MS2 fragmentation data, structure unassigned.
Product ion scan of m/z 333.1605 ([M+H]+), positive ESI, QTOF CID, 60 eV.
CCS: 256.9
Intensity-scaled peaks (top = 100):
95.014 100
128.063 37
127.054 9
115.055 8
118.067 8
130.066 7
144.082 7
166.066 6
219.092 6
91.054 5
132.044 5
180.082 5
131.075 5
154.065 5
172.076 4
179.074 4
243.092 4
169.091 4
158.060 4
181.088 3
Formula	C21H20N2O2
Smiles	c1ccc2c(c1)C(N(C(=O)c1ccco1)c1ccccc1)CC(C)N2
